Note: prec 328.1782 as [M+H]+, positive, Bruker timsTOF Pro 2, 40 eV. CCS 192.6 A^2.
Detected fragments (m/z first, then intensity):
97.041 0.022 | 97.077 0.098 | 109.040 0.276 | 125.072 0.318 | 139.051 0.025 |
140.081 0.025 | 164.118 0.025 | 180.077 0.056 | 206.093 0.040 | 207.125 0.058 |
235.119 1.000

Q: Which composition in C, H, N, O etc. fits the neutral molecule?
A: C17H21N5O2
Q: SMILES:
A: O=C(c1nc(C2CC2)no1)N1CCN(CCc2ccncc2)CC1
